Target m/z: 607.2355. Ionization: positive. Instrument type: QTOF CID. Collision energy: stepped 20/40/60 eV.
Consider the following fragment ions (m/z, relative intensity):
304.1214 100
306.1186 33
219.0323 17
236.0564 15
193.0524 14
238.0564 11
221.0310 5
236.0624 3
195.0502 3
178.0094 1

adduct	[2M+H]+
formula	C16H18ClN3O
fragments	304.1214 C16H19ClN3O+, 219.0323 C11H8ClN2O+, 193.0524 C10H10ClN2+
rdbe	9
groups	amide, benzene ring, pyrazole, aryl chloride
smiles	Cc1nn(-c2ccc(Cl)cc2)cc1C(=O)NC1CCCC1
